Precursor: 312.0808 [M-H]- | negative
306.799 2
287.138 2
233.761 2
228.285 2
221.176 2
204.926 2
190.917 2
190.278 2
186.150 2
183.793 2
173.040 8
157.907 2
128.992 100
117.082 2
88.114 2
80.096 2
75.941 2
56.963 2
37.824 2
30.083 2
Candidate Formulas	C15H17ClFNO3 (-0.1 ppm), C11H15F4N3OS (+2.8 ppm), C11H10F3N7O (-5.8 ppm), C21H12FNO (-7.1 ppm); 53 CHNOPSFCl formulas within 10 ppm
Formula	C15H17ClFNO3
Precursor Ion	C15H16ClFNO3-
Fragments	173.040 C11H6FO-; 128.992 C6H3ClF-
Smiles	O=C(O)CCC1CCCCN1C(=O)c1cc(Cl)ccc1F
Name	3-[1-(5-chloro-2-fluorobenzoyl)piperidin-2-yl]propanoic acid
Instrument	Bruker timsTOF Pro 2
Collision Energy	40 eV
Ccs	178.9
